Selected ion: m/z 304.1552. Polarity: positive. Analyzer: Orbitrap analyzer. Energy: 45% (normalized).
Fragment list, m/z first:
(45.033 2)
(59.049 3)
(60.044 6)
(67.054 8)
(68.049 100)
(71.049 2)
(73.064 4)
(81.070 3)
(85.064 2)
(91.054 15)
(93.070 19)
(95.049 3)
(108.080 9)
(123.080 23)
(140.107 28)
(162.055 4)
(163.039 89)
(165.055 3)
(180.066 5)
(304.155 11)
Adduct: [M+H]+
Candidate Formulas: C12H24F3NO2S (-0.2 ppm), C17H21NO4 (+2.9 ppm), C15H23F2NOS (+3.6 ppm); 11 CHNOPSFCl formulas within 5 ppm
Formula: C17H21NO4
Smiles: O=C(c1ccc(C(=O)OC)cc1)N1C2CCC1CC(OC)C2
